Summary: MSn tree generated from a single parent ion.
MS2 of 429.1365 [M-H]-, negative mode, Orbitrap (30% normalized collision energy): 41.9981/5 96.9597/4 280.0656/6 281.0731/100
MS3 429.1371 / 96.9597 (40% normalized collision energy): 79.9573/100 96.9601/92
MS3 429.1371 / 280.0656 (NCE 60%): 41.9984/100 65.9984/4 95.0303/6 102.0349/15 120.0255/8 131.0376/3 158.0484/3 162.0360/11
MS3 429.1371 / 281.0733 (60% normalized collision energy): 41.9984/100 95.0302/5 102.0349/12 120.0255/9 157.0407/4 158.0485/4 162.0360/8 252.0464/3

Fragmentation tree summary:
C24H18FN4O3-, minus C8H9N2O gives C16H9FN2O2-
C24H18FN4O3-, minus C8H8N2O gives C16H10FN2O2-
Q: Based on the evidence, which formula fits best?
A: C24H19FN4O3
Q: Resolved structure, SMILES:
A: C(N)(=O)Nc1ccc(CNC(=O)c2ccccc2-c2ncc(-c3ccc(F)cc3)o2)cc1
